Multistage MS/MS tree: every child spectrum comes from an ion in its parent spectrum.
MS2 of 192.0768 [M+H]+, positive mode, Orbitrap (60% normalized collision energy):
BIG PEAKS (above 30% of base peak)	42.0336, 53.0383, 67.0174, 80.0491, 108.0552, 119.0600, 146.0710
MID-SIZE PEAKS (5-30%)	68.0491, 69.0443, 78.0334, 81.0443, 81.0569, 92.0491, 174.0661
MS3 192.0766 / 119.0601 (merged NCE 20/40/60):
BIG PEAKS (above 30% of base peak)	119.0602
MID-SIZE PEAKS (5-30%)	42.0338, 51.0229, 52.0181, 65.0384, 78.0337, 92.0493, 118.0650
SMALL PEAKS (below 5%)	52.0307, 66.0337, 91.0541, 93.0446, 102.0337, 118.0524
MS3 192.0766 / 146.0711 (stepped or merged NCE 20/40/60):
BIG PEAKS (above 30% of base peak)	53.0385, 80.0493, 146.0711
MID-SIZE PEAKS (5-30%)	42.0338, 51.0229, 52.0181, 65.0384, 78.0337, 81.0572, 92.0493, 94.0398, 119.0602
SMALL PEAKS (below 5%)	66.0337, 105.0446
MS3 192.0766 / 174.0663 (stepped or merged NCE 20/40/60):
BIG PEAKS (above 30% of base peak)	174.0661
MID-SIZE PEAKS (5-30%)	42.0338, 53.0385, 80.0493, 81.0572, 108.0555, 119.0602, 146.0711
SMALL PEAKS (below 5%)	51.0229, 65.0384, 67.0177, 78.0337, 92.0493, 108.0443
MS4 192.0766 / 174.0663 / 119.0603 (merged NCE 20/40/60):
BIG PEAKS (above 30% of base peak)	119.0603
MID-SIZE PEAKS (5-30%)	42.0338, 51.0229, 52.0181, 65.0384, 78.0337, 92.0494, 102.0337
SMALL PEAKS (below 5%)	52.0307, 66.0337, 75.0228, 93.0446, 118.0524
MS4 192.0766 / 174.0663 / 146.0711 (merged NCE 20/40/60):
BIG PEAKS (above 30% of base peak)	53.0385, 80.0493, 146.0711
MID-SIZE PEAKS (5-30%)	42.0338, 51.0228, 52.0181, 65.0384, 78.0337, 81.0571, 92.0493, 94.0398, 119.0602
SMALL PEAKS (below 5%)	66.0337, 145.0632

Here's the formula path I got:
C9H10N3O2+, minus CH2O2 gives C8H8N3+
C9H10N3O2+, minus H2O gives C9H8N3O+, minus C2HNO gives C7H7N2+
C9H10N3O2+, minus H2O gives C9H8N3O+, minus CO gives C8H8N3+
Formula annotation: C9H9N3O2
Predicted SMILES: Cc1nc2ccnn2c(C)c1C(=O)O
